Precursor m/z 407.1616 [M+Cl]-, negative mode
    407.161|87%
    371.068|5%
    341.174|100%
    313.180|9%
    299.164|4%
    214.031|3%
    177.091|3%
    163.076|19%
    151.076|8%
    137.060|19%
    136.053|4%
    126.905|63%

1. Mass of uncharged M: 372.1937
2. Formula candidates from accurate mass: C15H33FN2O3S2 (+1.4 ppm), C17H32Cl2F2N2 (+3.1 ppm), C22H28O5 (-4.0 ppm), C18H32N2O2S2 (+4.5 ppm); 31 CHNOPSFCl formulas within 5 ppm
3. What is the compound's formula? C22H28O5
4. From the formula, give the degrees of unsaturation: 9
5. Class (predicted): Hydroxysteroids
6. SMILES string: CC1CC2C3CCC4=CC(=O)C=CC4(C)C3C(=O)CC2(C)C1(O)C(=O)CO
7. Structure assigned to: meprednisone
8. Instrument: Orbitrap ID-X
9. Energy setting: stepped or merged NCE 20/60
